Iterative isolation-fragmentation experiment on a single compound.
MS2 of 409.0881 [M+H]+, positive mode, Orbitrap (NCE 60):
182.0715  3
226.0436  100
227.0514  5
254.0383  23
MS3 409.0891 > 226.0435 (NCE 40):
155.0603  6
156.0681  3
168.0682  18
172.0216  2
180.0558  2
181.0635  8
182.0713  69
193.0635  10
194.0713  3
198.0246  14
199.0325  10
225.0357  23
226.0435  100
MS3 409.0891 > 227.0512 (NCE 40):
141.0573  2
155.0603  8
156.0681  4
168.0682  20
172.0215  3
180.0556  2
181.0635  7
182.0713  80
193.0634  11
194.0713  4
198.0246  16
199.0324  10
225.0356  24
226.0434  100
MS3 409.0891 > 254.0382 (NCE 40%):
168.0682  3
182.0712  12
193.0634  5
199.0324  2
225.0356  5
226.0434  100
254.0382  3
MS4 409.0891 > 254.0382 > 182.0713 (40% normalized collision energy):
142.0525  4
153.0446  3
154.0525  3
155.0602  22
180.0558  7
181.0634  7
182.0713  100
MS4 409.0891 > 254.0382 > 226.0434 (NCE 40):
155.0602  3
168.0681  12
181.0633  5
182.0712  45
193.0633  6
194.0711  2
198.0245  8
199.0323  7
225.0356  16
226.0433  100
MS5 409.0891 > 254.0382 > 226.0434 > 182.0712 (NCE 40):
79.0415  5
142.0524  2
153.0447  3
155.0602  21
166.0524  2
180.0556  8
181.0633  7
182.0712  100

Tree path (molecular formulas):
C21H18ClN4OS+ -(C9H10ClNO)-> C12H8N3S+
C21H18ClN4OS+ -(C9H9ClNO)-> C12H9N3S+
C21H18ClN4OS+ -(C8H10ClN)-> C13H8N3OS+ -(CO)-> C12H8N3S+ -(CS)-> C11H8N3+
formula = C21H17ClN4OS
smiles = Nc1c(C(=O)NCCc2ccc(Cl)cc2)sc2nc(-c3ccncc3)ccc12
name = 3-amino-N-[2-(4-chlorophenyl)ethyl]-6-pyridin-4-ylthieno[2,3-b]pyridine-2-carboxamide
